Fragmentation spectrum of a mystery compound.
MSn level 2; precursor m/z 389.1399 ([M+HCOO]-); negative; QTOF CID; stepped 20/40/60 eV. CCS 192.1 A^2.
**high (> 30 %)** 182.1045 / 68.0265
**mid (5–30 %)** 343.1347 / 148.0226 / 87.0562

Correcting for [M+HCOO]-, the parent compound comes out at 389.1399 - 44.9982 = 344.1417 Da.
Candidates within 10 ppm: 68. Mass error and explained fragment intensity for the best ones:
C16H20N6OS -0.7 ppm, 100%
C10H19F3N6O4 -0.8 ppm, 100%
C11H15F3N10 -4.7 ppm, 100%
C13H18F6N4 -5.4 ppm, 100%
No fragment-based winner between C16H20N6OS and C11H15F3N10; C16H20N6OS is assigned (-0.7 ppm, RDBE 10).
Fragment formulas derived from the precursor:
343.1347 C16H19N6OS-, loss of formic acid from the adduct (CH2O2)
182.1045 C7H12N5O-, loss of C10H9NO2S
148.0226 C8H6NS-, loss of C9H15N5O3
87.0562 C3H7N2O-, loss of C14H14N4O2S
68.0265 C2H2N3-, loss of C15H19N3O3S
Fragmentation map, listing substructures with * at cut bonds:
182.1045 *NC(=O)CN(C)CCn1cnnc1
148.0226 *Cc1nc2ccccc2s1
87.0562 *NC(=O)CN(*)C
68.0265 *n1cnnc1
ID: CN(CCn1cnnc1)CC(=O)NCCc1nc2ccccc2s1  FORMULA: C16H20N6OS
Be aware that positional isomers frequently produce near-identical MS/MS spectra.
